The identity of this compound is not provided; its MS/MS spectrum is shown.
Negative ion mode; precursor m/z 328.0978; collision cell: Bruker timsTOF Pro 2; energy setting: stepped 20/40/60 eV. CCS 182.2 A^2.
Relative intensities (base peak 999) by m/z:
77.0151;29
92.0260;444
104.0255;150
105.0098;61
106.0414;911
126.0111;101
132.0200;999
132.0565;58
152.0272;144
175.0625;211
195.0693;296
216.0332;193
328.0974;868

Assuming [M-H]-, subtracting the adduct gives 328.0978 + 1.0073 = 329.1051 Da for the neutral.
61 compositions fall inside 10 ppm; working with C16H16ClN5O (+2.2 ppm; RDBE 11).
Assigned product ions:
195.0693 C10H12ClN2-, loss of C6H3N3O
175.0625 C8H7N4O-, loss of C8H8ClN
152.0272 C8H7ClN-, loss of C8H8N4O
132.0200 C6H2N3O-, loss of C10H13ClN2
126.0111 C6H5ClN-, loss of C10H10N4O
106.0414 C5H4N3-, loss of C11H11ClN2O
105.0098 C5HN2O-, loss of C11H14ClN3
104.0255 C5H2N3-, loss of C11H13ClN2O
92.0260 C4H2N3-, loss of C12H13ClN2O
The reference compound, c1cc(Cl)cc(N2CCN(C(=O)Cn3ccnc3C#N)CC2)c1, has the formula C16H16ClN5O.
